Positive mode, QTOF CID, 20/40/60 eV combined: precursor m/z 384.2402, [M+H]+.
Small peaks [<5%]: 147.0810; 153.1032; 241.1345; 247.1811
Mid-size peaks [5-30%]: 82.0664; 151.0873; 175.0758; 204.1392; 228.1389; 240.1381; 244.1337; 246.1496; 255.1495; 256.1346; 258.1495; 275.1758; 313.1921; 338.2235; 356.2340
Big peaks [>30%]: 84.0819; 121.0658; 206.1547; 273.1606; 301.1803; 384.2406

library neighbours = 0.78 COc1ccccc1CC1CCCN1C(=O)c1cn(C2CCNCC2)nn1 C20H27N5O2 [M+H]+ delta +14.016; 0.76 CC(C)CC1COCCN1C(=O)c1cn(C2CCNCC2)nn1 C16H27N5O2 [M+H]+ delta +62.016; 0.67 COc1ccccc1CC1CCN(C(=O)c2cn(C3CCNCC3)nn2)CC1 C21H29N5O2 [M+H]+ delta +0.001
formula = C21H29N5O2
diagnostic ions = 121.0658 = methoxybenzyl, 84.0819 = tetrahydropyridinium (piperidine type)
smiles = COc1ccc(CC2CCCCN2C(=O)c2cn(C3CCNCC3)nn2)cc1
